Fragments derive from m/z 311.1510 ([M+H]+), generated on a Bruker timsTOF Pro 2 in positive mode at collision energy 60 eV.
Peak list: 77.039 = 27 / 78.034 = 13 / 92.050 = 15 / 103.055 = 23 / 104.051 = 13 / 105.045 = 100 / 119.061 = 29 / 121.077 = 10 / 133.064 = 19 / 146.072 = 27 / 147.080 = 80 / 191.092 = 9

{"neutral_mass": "310.1430", "precursor_ion": "C17H19N4O2+", "fragments": "191.092 C9H11N4O+; 146.072 C8H8N3+; 104.051 C7H6N+; 103.055 C8H7+; 77.039 C6H5+", "diagnostic_ions": "77.039 = phenyl", "formula": "C17H18N4O2", "rdbe": "11", "groups": "amide, alcohol, benzene ring, pyridine, pyrazole", "smiles": "c1c(C)nc2c(cnn2C)c1C(=O)NC(CO)c1ccccc1"}
